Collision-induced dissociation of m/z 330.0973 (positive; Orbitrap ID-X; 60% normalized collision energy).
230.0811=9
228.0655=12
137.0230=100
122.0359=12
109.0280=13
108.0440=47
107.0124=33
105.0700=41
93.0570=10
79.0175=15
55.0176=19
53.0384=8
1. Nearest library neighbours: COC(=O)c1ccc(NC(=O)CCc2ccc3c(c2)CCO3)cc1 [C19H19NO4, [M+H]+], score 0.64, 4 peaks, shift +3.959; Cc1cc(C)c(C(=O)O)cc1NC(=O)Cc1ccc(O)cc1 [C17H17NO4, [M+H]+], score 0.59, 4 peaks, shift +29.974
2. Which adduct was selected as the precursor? [M+H]+
3. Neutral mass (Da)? 329.0899
4. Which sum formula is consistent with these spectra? C17H15NO6
5. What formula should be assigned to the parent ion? C17H16NO6+
6. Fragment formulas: 228.0655 C13H10NO3+, 137.0230 C7H5O3+, 122.0359 C7H6O2+, 109.0280 C6H5O2+, 108.0440 C6H6NO+, 107.0124 C6H3O2+, 79.0175 C5H3O+, 55.0176 C3H3O+
7. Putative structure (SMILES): O=C(O)CCC(=O)Nc1ccc(Oc2ccc3c(c2)OCO3)cc1
